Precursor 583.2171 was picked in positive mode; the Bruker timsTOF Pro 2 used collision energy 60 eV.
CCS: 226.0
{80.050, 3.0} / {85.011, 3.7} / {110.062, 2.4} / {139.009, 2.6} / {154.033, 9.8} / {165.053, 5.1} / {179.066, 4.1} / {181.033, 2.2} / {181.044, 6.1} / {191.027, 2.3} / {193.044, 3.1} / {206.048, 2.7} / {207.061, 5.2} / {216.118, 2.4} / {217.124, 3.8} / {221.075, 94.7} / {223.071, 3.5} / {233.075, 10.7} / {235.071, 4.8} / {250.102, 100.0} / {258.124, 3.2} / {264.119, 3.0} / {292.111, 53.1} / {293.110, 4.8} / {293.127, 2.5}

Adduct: [2M+H]+
Formula: C14H17N3O2S
Smiles: c1(-c2c(C)noc2C)csc(C2CCN(C(C)=O)C2)n1
